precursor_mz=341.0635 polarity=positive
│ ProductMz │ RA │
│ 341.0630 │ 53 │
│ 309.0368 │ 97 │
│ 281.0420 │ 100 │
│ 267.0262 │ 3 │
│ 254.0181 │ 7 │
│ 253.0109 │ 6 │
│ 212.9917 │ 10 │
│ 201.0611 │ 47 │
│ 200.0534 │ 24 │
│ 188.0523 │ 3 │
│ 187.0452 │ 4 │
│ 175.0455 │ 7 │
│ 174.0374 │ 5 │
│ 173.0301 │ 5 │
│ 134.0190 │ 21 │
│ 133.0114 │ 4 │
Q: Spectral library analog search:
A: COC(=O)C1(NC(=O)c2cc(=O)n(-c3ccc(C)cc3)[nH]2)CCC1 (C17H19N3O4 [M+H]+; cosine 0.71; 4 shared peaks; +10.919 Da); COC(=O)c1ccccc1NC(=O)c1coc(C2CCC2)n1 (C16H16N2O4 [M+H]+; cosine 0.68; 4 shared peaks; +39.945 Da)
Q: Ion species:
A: [M+H]+
Q: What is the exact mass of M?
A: 340.0551
Q: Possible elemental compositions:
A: C9H19F2O7PS (+1.5 ppm), C14H16N2O4S2 (+3.2 ppm), C9H9ClF4N8 (-3.7 ppm), C19H16O2S2 (-8.7 ppm), C8H12F4N2O8 (+9.5 ppm); 119 CHNOPSFCl formulas within 10 ppm
Q: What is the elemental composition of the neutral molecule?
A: C14H16N2O4S2
Q: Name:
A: methyl 4-[4-(4-sulfamoylphenyl)-1,3-thiazol-2-yl]butanoate
Q: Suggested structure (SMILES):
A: COC(=O)CCCc1nc(-c2ccc(S(N)(=O)=O)cc2)cs1
Q: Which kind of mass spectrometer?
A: Bruker timsTOF Pro 2
Q: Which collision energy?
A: 20/40/60 eV combined
Q: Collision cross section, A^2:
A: 180.7
